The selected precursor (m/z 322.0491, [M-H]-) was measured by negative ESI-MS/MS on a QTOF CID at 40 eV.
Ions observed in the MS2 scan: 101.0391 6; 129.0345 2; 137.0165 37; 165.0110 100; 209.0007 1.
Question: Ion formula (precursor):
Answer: C15H13ClNO5-
Question: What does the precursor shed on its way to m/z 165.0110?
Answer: C6H7NO4
Question: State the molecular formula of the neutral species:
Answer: C15H14ClNO5
Question: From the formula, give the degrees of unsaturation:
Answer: 9
Question: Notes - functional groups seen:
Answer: carboxylic acid, amide, benzene ring, morpholine, furan, aryl chloride
Question: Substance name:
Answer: 4-(5-chloro-3-methyl-1-benzofuran-2-carbonyl)morpholine-3-carboxylic acid
Question: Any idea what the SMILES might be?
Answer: Cc1c(C(=O)N2CCOCC2C(=O)O)oc2ccc(Cl)cc12
